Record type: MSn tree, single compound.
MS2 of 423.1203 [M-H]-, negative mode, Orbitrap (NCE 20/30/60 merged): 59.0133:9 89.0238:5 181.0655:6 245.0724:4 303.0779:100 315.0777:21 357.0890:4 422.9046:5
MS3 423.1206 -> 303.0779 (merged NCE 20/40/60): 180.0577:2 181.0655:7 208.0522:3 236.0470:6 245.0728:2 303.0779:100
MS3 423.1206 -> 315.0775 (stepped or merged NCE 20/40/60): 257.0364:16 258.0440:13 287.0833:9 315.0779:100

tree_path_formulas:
C21H24ClO7- -(C4H8O4)-> C17H16ClO3-
C21H24ClO7- -(C3H8O4)-> C18H16ClO3-
Formula: C21H25ClO7
Smiles: c1cc(OCC)ccc1Cc1cc(C2(O)OC(CO)C(O)C(O)C2O)ccc1Cl
Name: Dapagliflozin impurity
